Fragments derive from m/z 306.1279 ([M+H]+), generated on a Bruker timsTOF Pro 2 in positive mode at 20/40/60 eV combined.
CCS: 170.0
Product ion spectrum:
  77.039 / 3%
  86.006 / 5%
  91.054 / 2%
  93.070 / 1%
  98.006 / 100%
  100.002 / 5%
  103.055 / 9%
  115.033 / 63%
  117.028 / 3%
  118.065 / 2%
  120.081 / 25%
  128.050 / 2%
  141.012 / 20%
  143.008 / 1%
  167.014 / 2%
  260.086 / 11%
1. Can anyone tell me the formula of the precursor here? C15H20N3O2S+
2. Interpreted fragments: 120.081 C8H10N+, 115.033 C4H7N2S+, 98.006 C4H4NS+
3. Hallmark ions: 77.039 = phenyl
4. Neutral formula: C15H19N3O2S
5. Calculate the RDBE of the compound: 8
6. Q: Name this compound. 1-(2-ethoxy-2-phenylethyl)-3-[(1,3-thiazol-2-yl)methyl]urea
7. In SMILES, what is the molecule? CCOC(CNC(=O)NCc1nccs1)c1ccccc1
